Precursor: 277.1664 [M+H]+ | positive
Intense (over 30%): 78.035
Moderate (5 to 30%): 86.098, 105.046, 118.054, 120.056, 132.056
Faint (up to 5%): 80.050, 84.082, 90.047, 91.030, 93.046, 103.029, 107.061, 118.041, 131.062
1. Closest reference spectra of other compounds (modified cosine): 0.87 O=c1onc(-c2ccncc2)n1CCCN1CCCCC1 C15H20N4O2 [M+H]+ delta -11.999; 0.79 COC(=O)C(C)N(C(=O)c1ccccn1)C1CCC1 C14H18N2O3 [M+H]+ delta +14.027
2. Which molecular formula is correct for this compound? C14H20N4O2
3. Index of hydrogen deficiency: 7
4. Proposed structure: CCN(CC)CCCn1c(-c2cccnc2)noc1=O
5. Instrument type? Bruker timsTOF Pro 2
6. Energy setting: 60 eV
7. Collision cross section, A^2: 164.2
